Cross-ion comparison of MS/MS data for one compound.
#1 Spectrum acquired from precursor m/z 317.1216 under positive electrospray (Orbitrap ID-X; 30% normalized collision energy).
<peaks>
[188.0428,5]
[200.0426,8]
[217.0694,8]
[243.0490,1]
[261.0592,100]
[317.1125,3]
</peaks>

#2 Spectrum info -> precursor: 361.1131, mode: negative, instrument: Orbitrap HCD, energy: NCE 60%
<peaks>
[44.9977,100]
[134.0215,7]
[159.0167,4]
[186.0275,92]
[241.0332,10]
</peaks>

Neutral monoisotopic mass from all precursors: 316.1143 from 317.1216 as [M+H]+, 316.1149 from 361.1131 as [M+HCOO]-.
formula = C13H15F3N4O2
fragments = from the [M+HCOO]- precursor, 44.9977 CHO2-
name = tert-butyl n-{[7-(trifluoromethyl)-[1,2,4]triazolo[4,3-a]pyridin-3-yl]methyl}carbamate
smiles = CC(C)(C)OC(=O)NCc1nnc2cc(C(F)(F)F)ccn12
